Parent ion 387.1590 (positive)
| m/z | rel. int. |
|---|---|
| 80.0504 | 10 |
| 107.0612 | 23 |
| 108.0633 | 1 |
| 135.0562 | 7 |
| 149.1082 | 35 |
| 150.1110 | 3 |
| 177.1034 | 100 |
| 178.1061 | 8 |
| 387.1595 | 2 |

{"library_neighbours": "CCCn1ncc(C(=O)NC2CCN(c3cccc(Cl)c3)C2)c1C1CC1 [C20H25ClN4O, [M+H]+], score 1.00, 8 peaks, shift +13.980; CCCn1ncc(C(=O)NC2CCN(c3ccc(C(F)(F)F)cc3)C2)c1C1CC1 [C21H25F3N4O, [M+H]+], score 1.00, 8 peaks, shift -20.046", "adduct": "[M+H]+", "candidate_formulas": "C10H23F5N6O2S (-1.6 ppm), C20H23ClN4O2 (+2.0 ppm), C25H23ClN2 (-8.4 ppm); 112 CHNOPSFCl formulas within 10 ppm", "formula": "C20H23ClN4O2", "precursor_ion": "C20H24ClN4O2+", "fragments": "149.1082 C9H13N2+, 107.0612 C6H7N2+", "groups": "amide, lactam, benzene ring, pyrazole, aryl chloride", "name": "N-[1-(4-chlorophenyl)-2-oxopyrrolidin-3-yl]-5-cyclopropyl-1-propyl-1H-pyrazole-4-carboxamide", "smiles": "c1cc(Cl)ccc1N1CCC(NC(=O)c2cnn(CCC)c2C2CC2)C1=O", "instrument": "Bruker timsTOF Pro 2", "collision_energy": "20/40/60 eV combined", "ccs": "197.6"}
